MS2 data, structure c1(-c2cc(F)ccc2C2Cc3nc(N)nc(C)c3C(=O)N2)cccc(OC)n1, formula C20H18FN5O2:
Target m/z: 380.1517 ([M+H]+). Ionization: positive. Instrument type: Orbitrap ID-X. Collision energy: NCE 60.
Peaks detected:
81.0447: 14, 150.0663: 71 C7H8N3O+, 185.0638: 10 C12H8FN+, 186.0716: 16 C12H9FN+, 200.0508: 30 C12H7FNO+, 214.0667: 37 C13H9FNO+, 261.0825: 100, 292.1130: 10, 303.1037: 17 C18H12FN4+, 305.0847: 11, 319.0994: 19 C18H12FN4O+, 330.0914: 9 C19H11FN4O+, 331.0990: 12 C19H12FN4O+, 335.1305: 11 C19H16FN4O+
